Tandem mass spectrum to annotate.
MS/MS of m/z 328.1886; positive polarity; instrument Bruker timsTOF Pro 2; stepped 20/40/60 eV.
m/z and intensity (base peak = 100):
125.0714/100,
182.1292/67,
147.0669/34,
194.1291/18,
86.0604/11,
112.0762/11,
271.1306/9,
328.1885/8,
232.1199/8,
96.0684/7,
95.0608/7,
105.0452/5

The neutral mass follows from [M+H]+ as 328.1886 - 1.0073 = 327.1813 Da.
Within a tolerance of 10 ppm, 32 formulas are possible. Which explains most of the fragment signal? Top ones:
C16H21N7O +1.7 ppm, 100%
C13H22FN7O2 -1.8 ppm, 94%
C14H26N5O2P -3.3 ppm, 94%
C15H25N3O5 +5.8 ppm, 88%
C13H25N7OS -8.6 ppm, 94%
Best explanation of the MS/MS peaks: C16H21N7O (+1.7 ppm, RDBE 10).
My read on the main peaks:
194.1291 C10H16N3O+, loss of C6H6N4
182.1292 C9H16N3O+, loss of C7H6N4
147.0669 C7H7N4+, loss of C9H15N3O
125.0714 C6H9N2O+, loss of C10H13N5
86.0604 C4H8NO+, loss of C12H14N6
Result: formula C16H21N7O, SMILES c1(NCC2OCCN(C)C2c2ccnn2C)nc(C)cc(C#N)n1
